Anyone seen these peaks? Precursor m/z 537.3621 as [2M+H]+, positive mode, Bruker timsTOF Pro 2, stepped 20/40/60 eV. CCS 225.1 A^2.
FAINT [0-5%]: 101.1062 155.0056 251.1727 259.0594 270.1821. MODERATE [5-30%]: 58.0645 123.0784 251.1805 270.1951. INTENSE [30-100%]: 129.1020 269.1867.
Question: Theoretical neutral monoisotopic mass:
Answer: 268.1787
Question: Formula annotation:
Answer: C14H24N2O3
Question: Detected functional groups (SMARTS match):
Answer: amide; lactam; alcohol
Question: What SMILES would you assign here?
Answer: CN1CCCN(C(=O)C(O)C2CCCCC2)CC1=O
